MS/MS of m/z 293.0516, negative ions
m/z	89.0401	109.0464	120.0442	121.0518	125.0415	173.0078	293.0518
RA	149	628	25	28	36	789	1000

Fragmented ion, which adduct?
[M-H]-
Identify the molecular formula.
C12H11FN4O2S
What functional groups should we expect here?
nitrile; sulfonamide; benzene ring; pyrazole; aryl fluoride
Structure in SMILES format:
Cc1ccc(S(=O)(=O)Nc2[nH]nc(C)c2C#N)cc1F
Which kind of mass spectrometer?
Bruker timsTOF Pro 2
Collision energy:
20/40/60 eV combined
CCS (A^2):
163.1
